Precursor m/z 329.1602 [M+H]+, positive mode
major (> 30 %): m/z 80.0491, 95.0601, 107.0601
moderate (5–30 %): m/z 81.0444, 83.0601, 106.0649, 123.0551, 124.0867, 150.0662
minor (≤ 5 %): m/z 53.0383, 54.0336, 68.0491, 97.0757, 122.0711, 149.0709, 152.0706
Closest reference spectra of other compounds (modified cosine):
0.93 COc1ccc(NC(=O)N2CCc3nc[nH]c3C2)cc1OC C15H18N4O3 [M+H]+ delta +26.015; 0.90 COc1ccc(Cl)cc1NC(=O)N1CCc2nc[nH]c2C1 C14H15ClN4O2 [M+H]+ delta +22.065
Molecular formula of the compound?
C17H20N4O3
Which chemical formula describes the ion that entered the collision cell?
C17H21N4O3+
Compound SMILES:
CCOC(=O)Cc1ccc(NC(=O)N2CCc3nc[nH]c3C2)cc1
Any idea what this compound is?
ETHYL 2-[4-({1H,4H,5H,6H,7H-IMIDAZO[4,5-C]PYRIDINE-5-CARBONYL}AMINO)PHENYL]ACETATE
Instrument:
Orbitrap ID-X
CE:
60% (normalized)
